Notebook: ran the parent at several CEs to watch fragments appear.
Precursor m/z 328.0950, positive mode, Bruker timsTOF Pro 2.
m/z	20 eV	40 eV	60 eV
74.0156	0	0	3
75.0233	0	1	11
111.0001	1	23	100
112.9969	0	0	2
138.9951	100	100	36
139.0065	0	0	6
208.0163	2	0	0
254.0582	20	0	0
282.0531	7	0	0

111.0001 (C6H4Cl+) becomes the base peak at high energy, while 138.9951 (C7H4ClO+) holds that role at low energy.
How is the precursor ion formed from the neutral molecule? [M+H]+. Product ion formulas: 254.0582 C12H13ClNO3+; 138.9951 C7H4ClO+; 111.0001 C6H4Cl+; 75.0233 C6H3+. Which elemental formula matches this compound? C15H18ClNO5. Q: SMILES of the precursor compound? CCOC(=O)C(C)(NC(=O)c1ccc(Cl)cc1)C(=O)OCC. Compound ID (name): 1,3-diethyl 2-[(4-chlorophenyl)formamido]-2-methylpropanedioate.
